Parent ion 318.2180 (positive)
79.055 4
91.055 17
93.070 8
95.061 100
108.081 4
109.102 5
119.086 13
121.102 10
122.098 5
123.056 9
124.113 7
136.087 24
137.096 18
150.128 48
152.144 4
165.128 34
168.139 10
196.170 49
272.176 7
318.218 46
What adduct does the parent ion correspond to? [M+H-CH3OH]+. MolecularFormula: C19H31N3O3. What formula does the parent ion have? C18H28N3O2+. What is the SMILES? C1(N(C)C(=O)C(OC)c2cnn(C)c2)CC(OCC)C12CCCCC2. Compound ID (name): N-{3-ethoxyspiro[3.5]nonan-1-yl}-2-methoxy-N-methyl-2-(1-methyl-1H-pyrazol-4-yl)acetamide. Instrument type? Bruker timsTOF Pro 2. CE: 20/40/60 eV combined. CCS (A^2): 175.5.
